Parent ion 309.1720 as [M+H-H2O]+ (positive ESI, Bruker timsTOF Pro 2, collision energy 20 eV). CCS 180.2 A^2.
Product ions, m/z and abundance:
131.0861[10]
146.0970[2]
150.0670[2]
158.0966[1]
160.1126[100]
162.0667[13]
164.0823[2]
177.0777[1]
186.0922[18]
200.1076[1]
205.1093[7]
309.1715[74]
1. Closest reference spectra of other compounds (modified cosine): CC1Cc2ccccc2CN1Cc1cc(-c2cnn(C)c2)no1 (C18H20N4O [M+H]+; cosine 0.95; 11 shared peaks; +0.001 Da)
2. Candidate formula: C18H22N4O2
3. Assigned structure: Cc1noc(C)c1CNC(=O)NCCCc1c[nH]c2ccccc12
